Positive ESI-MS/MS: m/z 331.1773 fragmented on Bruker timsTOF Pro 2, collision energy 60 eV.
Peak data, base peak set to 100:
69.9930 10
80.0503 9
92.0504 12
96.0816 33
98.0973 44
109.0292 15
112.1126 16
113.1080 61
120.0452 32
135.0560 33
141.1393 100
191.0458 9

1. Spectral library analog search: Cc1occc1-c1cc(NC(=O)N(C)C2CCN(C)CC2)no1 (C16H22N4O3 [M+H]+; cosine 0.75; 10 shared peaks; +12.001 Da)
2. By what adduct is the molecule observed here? [M+H]+
3. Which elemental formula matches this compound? C17H22N4O3
4. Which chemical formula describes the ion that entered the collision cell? C17H23N4O3+
5. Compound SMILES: Cc1occc1-c1cc(NC(=O)N2CCC3CCC(C2)N3C)no1
